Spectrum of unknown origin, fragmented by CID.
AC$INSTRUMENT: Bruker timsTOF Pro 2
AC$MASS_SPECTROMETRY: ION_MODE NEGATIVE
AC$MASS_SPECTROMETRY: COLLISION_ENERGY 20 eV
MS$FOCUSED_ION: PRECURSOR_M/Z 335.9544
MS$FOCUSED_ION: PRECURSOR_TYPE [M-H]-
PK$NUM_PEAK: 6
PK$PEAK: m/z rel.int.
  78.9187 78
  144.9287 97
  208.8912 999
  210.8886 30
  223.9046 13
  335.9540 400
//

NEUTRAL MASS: 336.9620
PRECURSOR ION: C10H11BrNO5S-
FRAGMENTS: 208.8912 C4H2BrO3S-; 144.9287 C4H2BrO-; 78.9187 Br-
DIAGNOSTIC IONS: 78.9187 = bromide
FORMULA: C10H12BrNO5S
RDBE: 5
GROUPS: carboxylic acid; sulfonamide; pyrrolidine; furan; aryl bromide
SMILES: CC1(C(=O)O)CCCN1S(=O)(=O)c1ccc(Br)o1
